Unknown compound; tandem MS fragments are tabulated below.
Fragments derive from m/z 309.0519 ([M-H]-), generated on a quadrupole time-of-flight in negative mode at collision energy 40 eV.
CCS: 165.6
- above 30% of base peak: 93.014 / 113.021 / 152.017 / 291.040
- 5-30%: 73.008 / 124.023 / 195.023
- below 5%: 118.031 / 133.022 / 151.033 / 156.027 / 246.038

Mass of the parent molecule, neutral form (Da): 310.0588. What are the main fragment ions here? 152.017 C7H6NOS-; 113.021 C6H3F2-; 93.014 C6H2F-. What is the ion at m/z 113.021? C6H3F2-. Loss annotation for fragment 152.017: C7H5F2NO. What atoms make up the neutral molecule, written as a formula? C14H12F2N2O2S. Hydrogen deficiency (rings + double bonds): 9. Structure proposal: NC(=O)c1c(NC(=O)c2cc(F)ccc2F)sc(C)c1C.
